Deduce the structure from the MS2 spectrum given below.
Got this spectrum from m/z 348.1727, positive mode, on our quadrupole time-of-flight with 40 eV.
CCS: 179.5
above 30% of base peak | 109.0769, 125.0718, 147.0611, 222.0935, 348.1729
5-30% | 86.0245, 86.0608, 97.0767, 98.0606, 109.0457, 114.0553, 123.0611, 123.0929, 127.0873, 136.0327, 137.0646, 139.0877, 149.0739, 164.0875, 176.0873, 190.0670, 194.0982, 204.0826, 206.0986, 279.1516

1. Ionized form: [M+H]+
2. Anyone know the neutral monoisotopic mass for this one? 347.1645
3. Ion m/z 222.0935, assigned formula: C12H13FNO2+
4. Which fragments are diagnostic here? 109.0457 = fluorobenzyl
5. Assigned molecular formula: C18H22FN3O3
6. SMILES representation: Cc1nn(C)c(C)c1OCC(=O)N1CC(O)CC1c1cccc(F)c1
